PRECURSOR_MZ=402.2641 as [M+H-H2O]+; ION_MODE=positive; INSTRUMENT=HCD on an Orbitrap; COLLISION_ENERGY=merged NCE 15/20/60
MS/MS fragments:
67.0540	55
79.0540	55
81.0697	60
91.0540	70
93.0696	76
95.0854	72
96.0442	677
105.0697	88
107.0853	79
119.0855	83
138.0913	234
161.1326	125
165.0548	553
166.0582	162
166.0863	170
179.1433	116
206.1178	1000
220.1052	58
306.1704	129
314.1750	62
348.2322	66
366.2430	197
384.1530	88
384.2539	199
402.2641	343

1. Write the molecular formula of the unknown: C24H37NO5
2. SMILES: CC1=CC2C=C(C)C(C)C3C(CC(C)C)NC(=O)C23C(=O)CC(O)C(O)C(O)CC1
